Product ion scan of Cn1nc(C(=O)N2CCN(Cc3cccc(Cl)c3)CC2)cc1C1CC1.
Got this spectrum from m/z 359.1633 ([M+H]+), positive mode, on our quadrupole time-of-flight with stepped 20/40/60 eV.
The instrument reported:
359.164 71 C19H24ClN4O+
316.122 12 C17H19ClN3O+
273.080 6
218.130 3
192.114 8
149.072 100
125.016 12 C7H6Cl+
CCS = 195.4
